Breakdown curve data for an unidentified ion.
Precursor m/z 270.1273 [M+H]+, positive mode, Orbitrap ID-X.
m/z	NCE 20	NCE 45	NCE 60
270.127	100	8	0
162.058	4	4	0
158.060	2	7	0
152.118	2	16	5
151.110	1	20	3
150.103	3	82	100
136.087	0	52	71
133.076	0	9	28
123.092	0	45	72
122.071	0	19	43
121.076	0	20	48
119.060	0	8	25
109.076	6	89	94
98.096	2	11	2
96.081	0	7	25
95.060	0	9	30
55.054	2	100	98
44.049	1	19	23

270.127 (C12H20N3O2S+) is most intense at low collision energy but is overtaken by 150.103 (C8H12N3+) at high collision energy.
Annotated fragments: 152.118 C8H14N3+; 151.110 C8H13N3+; 150.103 C8H12N3+; 136.087 C7H10N3+; 133.076 C8H9N2+; 123.092 C7H11N2+; 122.071 C6H8N3+; 121.076 C7H9N2+
Molecular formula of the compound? C12H19N3O2S
Molecular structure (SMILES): C=CCCS(=O)(=O)N1CCCc2c(cnn2C)C1
